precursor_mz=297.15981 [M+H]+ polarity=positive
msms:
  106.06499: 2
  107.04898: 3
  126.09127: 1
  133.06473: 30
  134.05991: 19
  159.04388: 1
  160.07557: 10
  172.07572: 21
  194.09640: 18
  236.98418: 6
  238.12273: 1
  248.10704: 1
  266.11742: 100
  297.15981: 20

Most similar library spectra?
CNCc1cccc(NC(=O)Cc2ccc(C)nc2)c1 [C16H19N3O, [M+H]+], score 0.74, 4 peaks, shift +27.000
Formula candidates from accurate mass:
C18H20N2O2 (+0.2 ppm), C13H23F3N2S (-2.9 ppm), C13H20F4N2O (+4.6 ppm); 12 CHNOPSFCl formulas within 5 ppm
Predicted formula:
C18H20N2O2
Rings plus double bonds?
10
Proposed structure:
CNCc1cccc(NC(=O)C2COc3ccccc3C2)c1
MS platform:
Orbitrap ID-X
Which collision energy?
NCE 20
